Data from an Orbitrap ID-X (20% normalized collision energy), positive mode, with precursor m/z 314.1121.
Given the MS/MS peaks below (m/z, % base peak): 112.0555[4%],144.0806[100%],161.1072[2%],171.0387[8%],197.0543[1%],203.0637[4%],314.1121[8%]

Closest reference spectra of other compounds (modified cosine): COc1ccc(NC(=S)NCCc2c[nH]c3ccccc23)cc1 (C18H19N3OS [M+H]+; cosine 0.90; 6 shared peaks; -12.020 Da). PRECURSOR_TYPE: [M+H]+. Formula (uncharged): C17H16FN3S. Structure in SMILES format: Fc1ccccc1NC(=S)NCCc1c[nH]c2ccccc12. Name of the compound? 1-(2-fluorophenyl)-3-[2-(1H-indol-3-yl)ethyl]thiourea.
